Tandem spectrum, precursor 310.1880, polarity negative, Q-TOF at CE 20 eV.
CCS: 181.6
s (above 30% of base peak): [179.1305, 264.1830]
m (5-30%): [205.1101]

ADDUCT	[M+HCOO]-
FORMULA	C13H23N5O
SMILES	CC(C)NC(=O)NCCNc1ccnc(C(C)C)n1
